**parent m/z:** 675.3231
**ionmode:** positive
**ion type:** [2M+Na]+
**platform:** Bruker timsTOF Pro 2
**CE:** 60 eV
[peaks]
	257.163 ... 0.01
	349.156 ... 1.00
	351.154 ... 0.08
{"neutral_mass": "326.1664", "formula": "C16H26N2O3S"}
